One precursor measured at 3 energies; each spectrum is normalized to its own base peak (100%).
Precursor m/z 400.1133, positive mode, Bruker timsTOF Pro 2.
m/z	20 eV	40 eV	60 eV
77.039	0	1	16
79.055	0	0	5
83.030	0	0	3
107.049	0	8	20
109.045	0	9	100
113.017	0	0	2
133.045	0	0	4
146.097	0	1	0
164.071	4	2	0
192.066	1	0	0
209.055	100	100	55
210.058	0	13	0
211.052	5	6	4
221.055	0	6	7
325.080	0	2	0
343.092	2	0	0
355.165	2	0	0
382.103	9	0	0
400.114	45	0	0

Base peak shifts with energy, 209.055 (C10H10FN2S+) first, then 109.045 (C7H6F+) at the top of the ramp.
Adduct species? [M+H]+
Product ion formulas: 209.055 C10H10FN2S+, 109.045 C7H6F+, 107.049 C7H7O+, 77.039 C6H5+
Give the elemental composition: C20H18FN3O3S
Structural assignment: O(CC(=O)NCC(=O)Nc1ncc(Cc2ccccc2F)s1)c1ccccc1
